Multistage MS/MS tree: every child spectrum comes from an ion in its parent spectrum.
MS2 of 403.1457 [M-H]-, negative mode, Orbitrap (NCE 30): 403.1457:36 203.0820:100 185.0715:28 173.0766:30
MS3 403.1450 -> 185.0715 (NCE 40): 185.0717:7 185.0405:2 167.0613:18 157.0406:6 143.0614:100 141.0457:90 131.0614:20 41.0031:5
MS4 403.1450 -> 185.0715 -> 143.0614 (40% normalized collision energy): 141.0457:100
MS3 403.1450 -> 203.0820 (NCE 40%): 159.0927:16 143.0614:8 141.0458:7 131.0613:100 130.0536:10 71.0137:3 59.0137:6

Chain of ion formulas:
C24H20FN2O3- -(C13H11FO2)-> C11H9N2O- -(C2H2O)-> C9H7N2-
C24H20FN2O3- -(C13H9FO)-> C11H11N2O2-
- Predicted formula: C24H21FN2O3
- SMILES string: CC(C(=O)Nc1cc(C#N)ccc1CCCC(=O)O)c1ccc(F)c2ccccc12
- Which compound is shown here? ONO-AE3-208
